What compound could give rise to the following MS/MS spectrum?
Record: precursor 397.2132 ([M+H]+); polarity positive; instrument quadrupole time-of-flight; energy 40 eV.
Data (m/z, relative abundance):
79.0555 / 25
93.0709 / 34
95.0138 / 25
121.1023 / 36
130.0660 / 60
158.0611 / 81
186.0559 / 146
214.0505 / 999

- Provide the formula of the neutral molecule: C23H28N2O4
- Present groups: amide, benzene ring, furan
- Structure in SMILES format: CCOC1CC(NC(=O)c2cccc(NC(=O)c3ccco3)c2)C12CCCCC2
